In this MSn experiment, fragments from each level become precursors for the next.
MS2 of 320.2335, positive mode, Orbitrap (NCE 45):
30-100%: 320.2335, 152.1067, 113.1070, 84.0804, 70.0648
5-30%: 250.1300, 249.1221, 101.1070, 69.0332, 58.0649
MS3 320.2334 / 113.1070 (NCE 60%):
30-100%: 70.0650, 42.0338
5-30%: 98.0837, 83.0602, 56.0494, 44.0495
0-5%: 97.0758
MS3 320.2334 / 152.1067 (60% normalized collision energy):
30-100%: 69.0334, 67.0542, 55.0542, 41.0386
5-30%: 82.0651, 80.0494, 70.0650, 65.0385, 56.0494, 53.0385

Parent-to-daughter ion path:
C18H30N3O2+, minus C12H17NO2 gives C6H13N2+
C18H30N3O2+, minus C9H16N2O gives C9H14NO+
ADDUCT: [M+H]+
FORMULA: C18H29N3O2
SMILES: CN1CCN(CC#CCOC2CCN(C(=O)C3CC3)CC2)CC1
